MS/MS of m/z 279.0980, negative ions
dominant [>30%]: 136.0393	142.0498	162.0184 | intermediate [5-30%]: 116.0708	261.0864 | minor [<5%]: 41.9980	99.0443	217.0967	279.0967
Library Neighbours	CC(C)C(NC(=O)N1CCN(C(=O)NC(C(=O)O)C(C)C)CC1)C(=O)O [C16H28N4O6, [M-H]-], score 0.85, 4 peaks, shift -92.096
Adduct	[M-H]-
Candidate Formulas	C16H21ClS (+0.1 ppm), C8H17ClN6O3 (+0.8 ppm), C13H16N2O5 (-2.3 ppm), C19H14F2 (-3.9 ppm), C13H22ClFOS (-4.0 ppm); 12 CHNOPSFCl formulas within 5 ppm
Formula	C13H16N2O5
Diagnostic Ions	41.9980 = cyanate
Class	Amino acids, peptides, and analogues
Groups	carboxylic acid, urea, benzene ring
Smiles	CC(C)C(NC(=O)Nc1ccccc1C(=O)O)C(=O)O
Instrument	Orbitrap ID-X
Collision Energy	NCE 15
